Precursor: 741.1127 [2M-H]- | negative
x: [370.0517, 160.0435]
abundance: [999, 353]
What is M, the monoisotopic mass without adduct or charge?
371.0594
State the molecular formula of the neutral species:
C16H18ClNO5S
Parent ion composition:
C32H35Cl2N2O10S2-
Annotate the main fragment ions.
370.0517 C16H17ClNO5S-; 160.0435 C6H10NO2S-
Give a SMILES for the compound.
O=C(Cc1cc(Cl)c2c(c1)OCCO2)NC1(C(=O)O)CCSCC1
Which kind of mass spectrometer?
Bruker timsTOF Pro 2
Energy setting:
40 eV
Collision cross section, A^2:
252.3
